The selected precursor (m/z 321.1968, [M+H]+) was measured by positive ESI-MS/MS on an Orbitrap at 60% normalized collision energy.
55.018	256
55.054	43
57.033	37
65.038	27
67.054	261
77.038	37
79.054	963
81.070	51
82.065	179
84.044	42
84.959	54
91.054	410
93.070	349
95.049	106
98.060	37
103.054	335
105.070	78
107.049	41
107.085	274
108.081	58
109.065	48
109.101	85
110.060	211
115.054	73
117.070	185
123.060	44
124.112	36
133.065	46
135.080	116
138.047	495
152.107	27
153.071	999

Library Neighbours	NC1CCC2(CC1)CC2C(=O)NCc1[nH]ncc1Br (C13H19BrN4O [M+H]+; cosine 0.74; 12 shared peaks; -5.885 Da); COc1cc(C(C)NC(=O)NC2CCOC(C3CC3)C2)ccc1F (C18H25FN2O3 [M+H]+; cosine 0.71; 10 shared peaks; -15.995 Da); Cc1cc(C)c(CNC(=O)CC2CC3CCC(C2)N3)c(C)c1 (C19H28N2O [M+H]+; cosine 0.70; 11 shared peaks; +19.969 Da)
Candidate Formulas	C8H23F3N8O2 (-0.3 ppm), C18H25FN2O2 (-1.5 ppm), C21H24N2O (+2.1 ppm); 10 CHNOPSFCl formulas within 5 ppm
Formula	C18H25FN2O2
Fragments	153.071 C9H10FO+; 138.047 C8H7FO+; 79.054 C6H7+
Diagnostic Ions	91.054 = benzyl/tropylium
Rdbe	7
Smiles	COc1ccc(F)cc1CCNC(=O)C1CC12CCC(N)CC2
